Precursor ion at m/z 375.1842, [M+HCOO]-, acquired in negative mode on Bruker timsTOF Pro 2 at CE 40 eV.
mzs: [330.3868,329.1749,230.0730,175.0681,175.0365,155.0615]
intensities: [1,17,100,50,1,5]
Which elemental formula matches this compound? C18H23FN4O
Compound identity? N-{[3-fluoro-4-(2-methyl-1H-imidazol-1-yl)phenyl]methyl}-3-methylpiperidine-1-carboxamide
Elucidated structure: C(=O)(NCc1ccc(-n2ccnc2C)c(F)c1)N1CCCC(C)C1
